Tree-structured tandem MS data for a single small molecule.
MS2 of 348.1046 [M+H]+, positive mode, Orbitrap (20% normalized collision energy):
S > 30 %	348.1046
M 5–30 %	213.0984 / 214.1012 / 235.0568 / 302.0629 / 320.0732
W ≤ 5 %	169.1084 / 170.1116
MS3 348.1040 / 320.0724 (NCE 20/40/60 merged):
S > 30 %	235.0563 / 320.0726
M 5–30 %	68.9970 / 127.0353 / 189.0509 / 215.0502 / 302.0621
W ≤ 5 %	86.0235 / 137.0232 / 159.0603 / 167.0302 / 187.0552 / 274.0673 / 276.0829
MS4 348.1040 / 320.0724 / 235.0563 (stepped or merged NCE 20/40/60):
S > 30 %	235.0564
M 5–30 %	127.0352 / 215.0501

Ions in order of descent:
C18H16F2NO4+, minus C2H4 gives C16H12F2NO4+, minus C3H3NO2 gives C13H9F2O2+
FORMULA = C18H15F2NO4
CLASS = Phenylpropanoids and polyketides > Neoflavonoids
SMILES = CCOC(=O)C1=C(N)Oc2cc(O)ccc2C1c1ccc(F)cc1F
